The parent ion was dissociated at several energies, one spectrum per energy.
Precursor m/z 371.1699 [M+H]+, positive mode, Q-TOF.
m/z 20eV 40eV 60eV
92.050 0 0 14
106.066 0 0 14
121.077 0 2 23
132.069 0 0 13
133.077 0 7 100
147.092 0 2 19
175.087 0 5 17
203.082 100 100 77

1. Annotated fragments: 203.082 C11H11N2O2+
2. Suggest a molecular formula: C17H21F3N4O2
3. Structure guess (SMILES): CN1CCC(=O)Nc2cc(C(=O)N3CCN(CC(F)(F)F)CC3)ccc21
4. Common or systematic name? 5-methyl-8-[4-(2,2,2-trifluoroethyl)piperazine-1-carbonyl]-2,3,4,5-tetrahydro-1H-1,5-benzodiazepin-2-one
